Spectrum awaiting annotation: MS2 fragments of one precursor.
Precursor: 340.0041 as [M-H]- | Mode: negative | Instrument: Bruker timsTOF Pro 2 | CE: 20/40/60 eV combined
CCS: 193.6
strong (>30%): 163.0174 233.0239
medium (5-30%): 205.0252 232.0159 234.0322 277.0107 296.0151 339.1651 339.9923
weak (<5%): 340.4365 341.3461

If [M-H]- is correct, the neutral compound is 340.0041 + 1.0073 = 341.0114 Da.
110 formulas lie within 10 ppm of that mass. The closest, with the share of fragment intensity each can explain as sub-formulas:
C11H10ClF2NO7 0.0 ppm, 95%
C14H5FN5O3P -0.1 ppm, 95%
C10H10F2NO8P +0.5 ppm, 95%
C15H7N3O5S +2.2 ppm, 95%
C14H12ClNO5S -3.2 ppm, 95%
No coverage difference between C14H12ClNO5S and C15H7N3O5S was observed; formula = C14H12ClNO5S (-3.2 ppm, RDBE 9).
Main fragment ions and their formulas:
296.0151 C13H11ClNO3S-, loss of carbon dioxide (CO2)
234.0322 C12H9ClNO2-, loss of C2H2O3S
232.0159 C12H7ClNO2-, loss of C2H4O3S
Explained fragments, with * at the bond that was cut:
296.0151 *c1coc(C(=O)Nc2ccc(Cl)c(CS(C)=O)c2)c1
234.0322 *Cc1cc(NC(=O)c2cc(*)co2)ccc1Cl
232.0159 *Cc1cc(NC(=O)c2cc(*)co2)ccc1Cl
The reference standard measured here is 5-{[4-chloro-3-(methanesulfinylmethyl)phenyl]carbamoyl}furan-3-carboxylic acid, C14H12ClNO5S, CS(=O)Cc1cc(NC(=O)c2cc(C(=O)O)co2)ccc1Cl.
